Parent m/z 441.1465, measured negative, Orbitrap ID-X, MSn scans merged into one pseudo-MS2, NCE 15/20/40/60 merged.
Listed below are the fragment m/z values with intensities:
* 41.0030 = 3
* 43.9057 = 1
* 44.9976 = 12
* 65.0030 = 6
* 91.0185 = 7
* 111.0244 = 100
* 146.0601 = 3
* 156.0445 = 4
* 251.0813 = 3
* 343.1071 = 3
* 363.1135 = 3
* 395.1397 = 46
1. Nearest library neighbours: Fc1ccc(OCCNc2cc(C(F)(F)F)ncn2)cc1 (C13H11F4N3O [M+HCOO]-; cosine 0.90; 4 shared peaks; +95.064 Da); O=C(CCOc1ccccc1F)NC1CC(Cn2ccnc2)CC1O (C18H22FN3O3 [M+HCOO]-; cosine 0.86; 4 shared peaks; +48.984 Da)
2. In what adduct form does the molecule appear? [M+HCOO]-
3. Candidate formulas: C15H29N2O6PS (-0.2 ppm), C12H19F3N8O4 (+0.4 ppm), C22H21FN2O4 (-0.6 ppm), C24H25ClO3 (-2.3 ppm); 69 CHNOPSFCl formulas within 5 ppm
4. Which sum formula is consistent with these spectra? C22H21FN2O4
5. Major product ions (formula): 395.1397 C22H20FN2O4-, 111.0244 C9H3-, 44.9976 CHO2-
6. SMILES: COC(=O)C1CC(Oc2ccccc2F)CN1C(=O)Cc1c[nH]c2ccccc12
